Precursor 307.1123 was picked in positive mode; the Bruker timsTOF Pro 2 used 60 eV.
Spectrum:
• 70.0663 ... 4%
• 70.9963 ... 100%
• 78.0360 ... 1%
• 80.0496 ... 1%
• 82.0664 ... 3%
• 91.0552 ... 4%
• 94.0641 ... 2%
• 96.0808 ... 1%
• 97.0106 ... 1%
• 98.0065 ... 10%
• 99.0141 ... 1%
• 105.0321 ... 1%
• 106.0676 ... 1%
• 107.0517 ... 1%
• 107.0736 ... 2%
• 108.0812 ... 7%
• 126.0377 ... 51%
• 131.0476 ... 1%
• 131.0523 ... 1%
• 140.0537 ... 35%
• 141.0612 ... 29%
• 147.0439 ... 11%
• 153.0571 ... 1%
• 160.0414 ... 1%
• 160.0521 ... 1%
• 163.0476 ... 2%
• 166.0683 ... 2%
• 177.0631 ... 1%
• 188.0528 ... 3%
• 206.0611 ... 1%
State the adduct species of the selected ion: [M+H]+
Candidate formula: C15H18N2O3S
Candidate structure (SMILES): CC(C)c1nc(COc2ccc(OCC(N)=O)cc2)cs1
